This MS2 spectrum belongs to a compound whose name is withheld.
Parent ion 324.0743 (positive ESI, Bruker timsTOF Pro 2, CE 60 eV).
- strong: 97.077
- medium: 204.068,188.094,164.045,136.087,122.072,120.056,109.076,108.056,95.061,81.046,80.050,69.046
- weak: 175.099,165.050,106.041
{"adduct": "[M+H]+", "precursor_ion": "C10H13F3N5O2S+", "formula": "C10H12F3N5O2S", "groups": "aniline nitrogen, sulfonamide, pyrazole, trifluoromethyl", "name": "1,4-dimethyl-N-[1-methyl-3-(trifluoromethyl)-1H-pyrazol-4-yl]-1H-pyrazole-5-sulfonamide", "smiles": "Cc1cnn(C)c1S(=O)(=O)Nc1cn(C)nc1C(F)(F)F"}
